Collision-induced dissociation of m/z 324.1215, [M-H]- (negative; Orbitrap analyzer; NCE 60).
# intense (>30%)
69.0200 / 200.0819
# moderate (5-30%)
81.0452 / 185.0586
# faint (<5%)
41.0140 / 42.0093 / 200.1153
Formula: C15H15N7O2
Rdbe: 12
Smiles: c1(C(=O)c2nccn2C)ccc(NC(=O)CCn2cnnn2)cc1
